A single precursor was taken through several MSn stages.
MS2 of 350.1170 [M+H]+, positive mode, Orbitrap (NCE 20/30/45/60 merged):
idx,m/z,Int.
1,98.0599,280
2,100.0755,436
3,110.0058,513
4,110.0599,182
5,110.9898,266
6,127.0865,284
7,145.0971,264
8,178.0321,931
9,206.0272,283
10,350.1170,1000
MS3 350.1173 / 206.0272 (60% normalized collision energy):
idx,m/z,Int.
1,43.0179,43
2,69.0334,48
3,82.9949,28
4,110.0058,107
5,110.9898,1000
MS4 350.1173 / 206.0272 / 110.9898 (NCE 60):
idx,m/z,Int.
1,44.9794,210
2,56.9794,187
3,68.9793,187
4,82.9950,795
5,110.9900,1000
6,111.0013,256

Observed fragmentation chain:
C16H20N3O4S+, minus C6H12N2O2 gives C10H8NO2S+
Question: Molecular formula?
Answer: C16H19N3O4S
Question: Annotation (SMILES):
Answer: Cc1oc(-c2cccs2)nc1CC(=O)N1CCC(O)(C(N)=O)CC1
